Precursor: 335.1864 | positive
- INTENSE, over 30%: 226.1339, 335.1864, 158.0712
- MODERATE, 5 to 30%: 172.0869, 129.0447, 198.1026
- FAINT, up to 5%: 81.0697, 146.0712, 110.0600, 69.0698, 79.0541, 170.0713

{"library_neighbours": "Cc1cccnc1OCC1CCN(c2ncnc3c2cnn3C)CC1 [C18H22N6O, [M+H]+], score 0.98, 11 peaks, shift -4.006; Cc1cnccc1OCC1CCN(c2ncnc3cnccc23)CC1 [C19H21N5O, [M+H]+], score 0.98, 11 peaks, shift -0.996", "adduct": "[M+H]+", "formula": "C20H22N4O", "smiles": "Cc1cccnc1OCC1CCN(c2ncnc3ccccc23)CC1", "name": "4-(4-{[(3-methylpyridin-2-yl)oxy]methyl}piperidin-1-yl)quinazoline", "instrument": "Orbitrap ID-X", "collision_energy": "NCE 20/30/60 merged"}
